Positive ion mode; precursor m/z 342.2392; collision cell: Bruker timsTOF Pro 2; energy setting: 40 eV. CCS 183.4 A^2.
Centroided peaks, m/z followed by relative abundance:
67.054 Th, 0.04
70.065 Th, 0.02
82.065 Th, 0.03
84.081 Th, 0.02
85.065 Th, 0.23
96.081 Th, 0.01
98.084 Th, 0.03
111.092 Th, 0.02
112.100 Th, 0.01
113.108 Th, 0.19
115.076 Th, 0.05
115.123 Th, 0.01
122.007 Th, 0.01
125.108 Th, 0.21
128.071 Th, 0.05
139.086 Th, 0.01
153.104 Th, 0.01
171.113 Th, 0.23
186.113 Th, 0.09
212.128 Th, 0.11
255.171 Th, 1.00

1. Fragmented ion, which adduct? [M+H]+
2. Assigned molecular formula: C17H31N3O4
3. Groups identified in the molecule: amide; tertiary amine; piperazine
4. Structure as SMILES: CC(C)NC(=O)C(C)N1CCN(C(=O)COCC2CCCO2)CC1
5. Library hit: 2-(4-{2-[(oxolan-2-yl)methoxy]acetyl}piperazin-1-yl)-N-(propan-2-yl)propanamide
